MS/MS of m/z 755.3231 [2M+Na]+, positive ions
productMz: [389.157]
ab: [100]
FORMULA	C18H21F3N4O
PRECURSOR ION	C36H42F6N8NaO2+
INSTRUMENT	Bruker timsTOF Pro 2
COLLISION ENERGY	20 eV
CCS	274.3
